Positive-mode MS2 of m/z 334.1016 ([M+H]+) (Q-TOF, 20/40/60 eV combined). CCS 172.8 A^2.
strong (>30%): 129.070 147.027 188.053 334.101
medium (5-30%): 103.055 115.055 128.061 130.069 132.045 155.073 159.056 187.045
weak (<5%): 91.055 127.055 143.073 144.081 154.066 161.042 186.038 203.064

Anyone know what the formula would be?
C19H15N3OS
What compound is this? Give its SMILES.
O=c1c2ccccc2cnn1Cc1nc(Cc2ccccc2)cs1
